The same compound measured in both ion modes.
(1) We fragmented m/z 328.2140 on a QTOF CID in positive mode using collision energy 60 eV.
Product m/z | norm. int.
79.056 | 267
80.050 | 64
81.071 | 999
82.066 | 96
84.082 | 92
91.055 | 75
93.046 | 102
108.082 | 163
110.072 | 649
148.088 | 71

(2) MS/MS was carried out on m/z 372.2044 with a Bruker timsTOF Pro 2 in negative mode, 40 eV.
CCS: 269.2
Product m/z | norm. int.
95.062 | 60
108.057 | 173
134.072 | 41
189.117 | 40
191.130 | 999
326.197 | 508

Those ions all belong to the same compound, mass 327.2067 from 328.2140 as [M+H]+, 327.2062 from 372.2044 as [M+HCOO]-.
Question: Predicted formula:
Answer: C18H25N5O
Question: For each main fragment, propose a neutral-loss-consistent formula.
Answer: from the [M+HCOO]- precursor, 326.197 C18H24N5O-, 191.130 C10H15N4-, 134.072 C7H8N3-, 108.057 C5H6N3-, 95.062 C5H7N2-
Question: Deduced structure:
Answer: Cc1ccc(NC2CCN(C(=O)C3(C#N)CCCCC3)CC2)nn1
